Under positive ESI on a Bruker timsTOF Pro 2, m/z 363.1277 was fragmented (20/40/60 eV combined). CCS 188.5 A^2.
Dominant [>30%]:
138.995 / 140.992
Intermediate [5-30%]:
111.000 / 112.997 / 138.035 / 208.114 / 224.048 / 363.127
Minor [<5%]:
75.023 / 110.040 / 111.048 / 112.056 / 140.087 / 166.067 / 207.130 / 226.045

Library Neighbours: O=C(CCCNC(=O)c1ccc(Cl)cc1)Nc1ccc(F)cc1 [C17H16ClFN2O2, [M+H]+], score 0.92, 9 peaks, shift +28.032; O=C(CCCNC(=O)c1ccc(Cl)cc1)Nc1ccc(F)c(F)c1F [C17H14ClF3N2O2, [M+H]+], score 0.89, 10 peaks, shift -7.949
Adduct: [M+H]+
Candidate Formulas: C16H23FO6S (+1.3 ppm), C19H20ClFN2O2 (+1.9 ppm), C15H22O10 (-2.4 ppm), C9H18ClF3N8O2 (+3.0 ppm); 106 CHNOPSFCl formulas within 10 ppm
Formula: C19H20ClFN2O2
Precursor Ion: C19H21ClFN2O2+
Groups: amide, benzene ring, aryl fluoride, aryl chloride
Smiles: c1(Cl)ccc(C(=O)NCCCC(=O)N(CC)c2ccc(F)cc2)cc1
Name: 4-[(4-chlorophenyl)formamido]-N-ethyl-N-(4-fluorophenyl)butanamide
